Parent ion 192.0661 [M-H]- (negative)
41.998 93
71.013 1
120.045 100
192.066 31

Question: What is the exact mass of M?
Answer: 193.0739
Question: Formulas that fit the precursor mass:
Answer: C8H13F2NS (-1.6 ppm), C5H12ClN5O (+1.8 ppm), C10H11NO3 (-2.7 ppm)
Question: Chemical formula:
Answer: C10H11NO3
Question: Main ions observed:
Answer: 120.045 C7H6NO-, 41.998 CNO-
Question: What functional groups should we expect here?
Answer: carboxylic acid; amide; benzene ring
Question: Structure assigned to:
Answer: Betamipron
Question: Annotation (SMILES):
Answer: O=C(O)CCNC(=O)c1ccccc1
Question: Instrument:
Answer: Orbitrap ID-X, MSn scans merged into one pseudo-MS2
Question: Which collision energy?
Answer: merged NCE 20/30/40/60
